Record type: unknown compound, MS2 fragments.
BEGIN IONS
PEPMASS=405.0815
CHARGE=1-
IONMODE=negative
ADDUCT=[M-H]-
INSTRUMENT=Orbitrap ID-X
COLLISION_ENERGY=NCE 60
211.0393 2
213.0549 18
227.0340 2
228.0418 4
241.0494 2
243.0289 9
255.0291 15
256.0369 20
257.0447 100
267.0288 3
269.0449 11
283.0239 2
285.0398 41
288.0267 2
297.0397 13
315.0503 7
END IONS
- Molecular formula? C19H18O10
- Propose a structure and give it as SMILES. O=c1c2cc(O)ccc2oc2cc(O)c(C3OC(CO)C(O)C(O)C3O)c(O)c12
- Title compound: Neolancerin
- Give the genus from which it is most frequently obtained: Hypericum
